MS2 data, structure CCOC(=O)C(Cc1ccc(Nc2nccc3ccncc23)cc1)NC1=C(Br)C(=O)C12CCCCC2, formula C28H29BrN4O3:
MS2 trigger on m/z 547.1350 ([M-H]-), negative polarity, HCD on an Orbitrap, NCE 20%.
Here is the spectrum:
**ABUNDANT** 78.9185
**LESS ABUNDANT** 234.1128
**LOW ABUNDANCE** 206.0815; 393.1719; 467.2080; 547.1378
